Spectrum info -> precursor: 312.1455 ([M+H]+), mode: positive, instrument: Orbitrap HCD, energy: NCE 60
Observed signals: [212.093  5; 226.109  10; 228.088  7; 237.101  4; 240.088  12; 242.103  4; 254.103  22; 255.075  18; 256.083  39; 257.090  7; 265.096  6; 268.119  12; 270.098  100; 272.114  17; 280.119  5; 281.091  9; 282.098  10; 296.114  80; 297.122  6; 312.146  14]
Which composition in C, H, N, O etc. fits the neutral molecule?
C16H17N5O2
Assigned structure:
COc1cc(Nc2ncnc3c2ncn3C2CC2)cc(OC)c1
